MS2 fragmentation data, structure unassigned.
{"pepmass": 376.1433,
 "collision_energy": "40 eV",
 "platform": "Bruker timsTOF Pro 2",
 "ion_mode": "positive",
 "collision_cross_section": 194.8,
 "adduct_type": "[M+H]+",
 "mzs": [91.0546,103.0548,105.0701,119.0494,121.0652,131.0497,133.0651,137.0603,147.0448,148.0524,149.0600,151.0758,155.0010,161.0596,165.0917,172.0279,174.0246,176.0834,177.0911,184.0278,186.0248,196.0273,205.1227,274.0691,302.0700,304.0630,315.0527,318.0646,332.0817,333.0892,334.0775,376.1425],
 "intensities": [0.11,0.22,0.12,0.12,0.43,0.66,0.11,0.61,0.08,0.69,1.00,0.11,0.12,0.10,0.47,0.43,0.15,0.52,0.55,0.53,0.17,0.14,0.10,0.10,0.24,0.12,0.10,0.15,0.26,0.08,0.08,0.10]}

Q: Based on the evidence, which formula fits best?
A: C19H22ClN3O3
Q: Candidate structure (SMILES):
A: CCOc1cc2c(cc1OCC)CN(c1ncc(C(N)=O)cc1Cl)CC2
